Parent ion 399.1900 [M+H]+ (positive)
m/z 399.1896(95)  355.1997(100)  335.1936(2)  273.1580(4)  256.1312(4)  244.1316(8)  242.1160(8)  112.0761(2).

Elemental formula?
C20H25F3N2O3
What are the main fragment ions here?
355.1997 C19H26F3N2O+, 273.1580 C14H20F3N2+, 256.1312 C14H17F3N+, 244.1316 C13H17F3N+, 242.1160 C13H15F3N+
In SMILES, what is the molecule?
CN1CCCC(CNC(=O)C2(C(=O)O)CCC2)C1c1ccc(C(F)(F)F)cc1
MS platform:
Bruker timsTOF Pro 2
CE:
20 eV
Collision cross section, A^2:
194.3
